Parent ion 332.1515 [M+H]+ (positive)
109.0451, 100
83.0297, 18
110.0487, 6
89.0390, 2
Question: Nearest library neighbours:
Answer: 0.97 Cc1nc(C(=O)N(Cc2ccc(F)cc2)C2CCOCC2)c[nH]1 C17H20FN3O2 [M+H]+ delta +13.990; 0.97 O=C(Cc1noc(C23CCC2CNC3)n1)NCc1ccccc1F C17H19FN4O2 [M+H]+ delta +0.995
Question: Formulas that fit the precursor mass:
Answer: C16H18FN5O2 (-0.7 ppm), C13H19F2N5O3 (-4.1 ppm), C11H21N7O3S (+4.7 ppm), C9H23F2N7S2 (+5.4 ppm), C12H22N5O4P (+9.9 ppm); 42 CHNOPSFCl formulas within 10 ppm
Question: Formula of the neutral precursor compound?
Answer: C16H18FN5O2
Question: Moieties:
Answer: amide, lactam, benzene ring, aryl fluoride
Question: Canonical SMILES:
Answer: Cc1c(NC(=O)C2(C)CNC(=O)C2)nnn1Cc1ccccc1F
Question: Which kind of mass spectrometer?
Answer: Bruker timsTOF Pro 2
Question: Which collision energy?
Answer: 60 eV
Question: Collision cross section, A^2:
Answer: 178.1
